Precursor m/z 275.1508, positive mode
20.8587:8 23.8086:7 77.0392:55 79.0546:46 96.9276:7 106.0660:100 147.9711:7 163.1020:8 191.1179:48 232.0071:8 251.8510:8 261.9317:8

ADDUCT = [M+H]+
FORMULA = C14H18N4O2
FRAGMENTS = 191.1179 C11H15N2O+; 163.1020 C10H13NO+; 106.0660 C7H8N+; 77.0392 C6H5+
GROUPS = alcohol, tertiary amine, pyridine, pyrrolidine
SMILES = C(c1cccnc1C)N1CC(O)CC1c1nc(C)no1
INSTRUMENT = Bruker timsTOF Pro 2
COLLISION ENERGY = 40 eV
CCS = 182.4
